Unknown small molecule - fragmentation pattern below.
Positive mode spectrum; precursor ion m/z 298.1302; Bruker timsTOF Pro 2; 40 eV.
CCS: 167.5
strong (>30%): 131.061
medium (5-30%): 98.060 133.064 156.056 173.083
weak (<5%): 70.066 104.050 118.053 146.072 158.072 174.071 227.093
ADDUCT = [M+H]+
NEUTRAL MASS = 297.1226
PRECURSOR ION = C15H16N5O2+
FRAGMENTS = 173.083 C9H9N4+, 131.061 C8H7N2+, 98.060 C5H8NO+
FORMULA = C15H15N5O2
RDBE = 11
GROUPS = lactam; pyridine
SMILES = CN1CC(c2nc(Cc3c[nH]c4ncccc34)no2)CC1=O
NAME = 1-methyl-4-[3-({1H-pyrrolo[2,3-b]pyridin-3-yl}methyl)-1,2,4-oxadiazol-5-yl]pyrrolidin-2-one
